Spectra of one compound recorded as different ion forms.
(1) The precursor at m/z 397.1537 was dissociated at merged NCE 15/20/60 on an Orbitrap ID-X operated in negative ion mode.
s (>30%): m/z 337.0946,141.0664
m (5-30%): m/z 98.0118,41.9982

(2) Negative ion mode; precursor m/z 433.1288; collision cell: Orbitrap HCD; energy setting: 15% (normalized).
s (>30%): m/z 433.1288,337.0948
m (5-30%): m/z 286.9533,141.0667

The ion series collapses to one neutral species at 398.1610 from 397.1537 as [M-H]-; 398.1594 from 433.1288 as [M+Cl]-.
- Give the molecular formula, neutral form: C19H27ClN2O5
- Main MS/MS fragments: from the [M+Cl]- precursor, 337.0948 C16H18ClN2O4-; 141.0667 C6H9N2O2-
- Compound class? Peptidomimetics / Hybrid peptides
- Structure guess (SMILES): C(NC(=O)OC(C)C)(C(=O)NC(CC(=O)OC)c1ccc(Cl)cc1)C(C)C
- Proper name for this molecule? (S,S)-Valifenalate
